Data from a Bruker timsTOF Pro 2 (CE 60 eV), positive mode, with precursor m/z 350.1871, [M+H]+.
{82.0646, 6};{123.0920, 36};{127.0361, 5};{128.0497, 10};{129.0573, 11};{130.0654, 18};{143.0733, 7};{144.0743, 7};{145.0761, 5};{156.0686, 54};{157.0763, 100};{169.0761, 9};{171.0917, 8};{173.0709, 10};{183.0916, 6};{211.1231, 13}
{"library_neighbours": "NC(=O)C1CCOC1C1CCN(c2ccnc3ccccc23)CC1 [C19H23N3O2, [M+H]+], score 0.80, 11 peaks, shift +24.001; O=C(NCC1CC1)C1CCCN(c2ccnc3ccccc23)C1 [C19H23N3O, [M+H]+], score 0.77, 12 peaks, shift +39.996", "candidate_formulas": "C15H29Cl2N5 (-0.5 ppm), C21H23N3O2 (+2.3 ppm), C13H27N5O4S (+4.1 ppm), C16H21F2N7 (-8.1 ppm); 39 CHNOPSFCl formulas within 10 ppm", "formula": "C21H23N3O2", "fragments": "211.1231 C14H15N2+, 157.0763 C10H9N2+, 156.0686 C10H8N2+, 130.0654 C9H8N+, 123.0920 C7H11N2+", "smiles": "CCOC(=O)c1cnc2ccccc2c1N1CCC(n2cccc2)CC1"}
